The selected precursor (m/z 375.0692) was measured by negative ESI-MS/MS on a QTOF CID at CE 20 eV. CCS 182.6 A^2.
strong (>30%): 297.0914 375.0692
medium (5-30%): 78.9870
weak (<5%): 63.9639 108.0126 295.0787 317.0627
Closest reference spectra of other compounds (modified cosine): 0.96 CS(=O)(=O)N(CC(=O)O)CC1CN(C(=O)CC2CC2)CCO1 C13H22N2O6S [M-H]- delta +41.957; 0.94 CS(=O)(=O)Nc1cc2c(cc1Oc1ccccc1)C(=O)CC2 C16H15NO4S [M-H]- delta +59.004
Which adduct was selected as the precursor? [M-H]-
Composition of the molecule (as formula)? C14H20N2O6S2
Peak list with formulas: 297.0914 C13H17N2O4S-; 108.0126 C2H6NO2S-; 78.9870 CH3O2S-
Which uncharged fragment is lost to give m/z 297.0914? CH2O2S
Deduced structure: C1C(CN(CC(=O)O)S(C)(=O)=O)OCCN1C(=O)c1ccc(C)s1
